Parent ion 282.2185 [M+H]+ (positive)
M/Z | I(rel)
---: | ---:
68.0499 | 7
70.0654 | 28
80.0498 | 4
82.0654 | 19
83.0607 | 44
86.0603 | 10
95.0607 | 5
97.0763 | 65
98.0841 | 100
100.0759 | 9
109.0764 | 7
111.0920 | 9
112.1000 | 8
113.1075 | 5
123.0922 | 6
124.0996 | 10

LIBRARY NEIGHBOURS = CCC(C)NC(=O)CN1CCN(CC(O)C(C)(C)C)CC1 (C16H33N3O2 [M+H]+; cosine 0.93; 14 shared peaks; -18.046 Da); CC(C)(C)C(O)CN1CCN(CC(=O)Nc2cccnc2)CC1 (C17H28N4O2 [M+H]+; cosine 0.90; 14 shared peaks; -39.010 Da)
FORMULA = C15H27N3O2
SMILES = Cc1cc(CN2CCN(CC(O)C(C)(C)C)CC2)no1
INSTRUMENT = Bruker timsTOF Pro 2
COLLISION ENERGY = 60 eV
CCS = 172.5
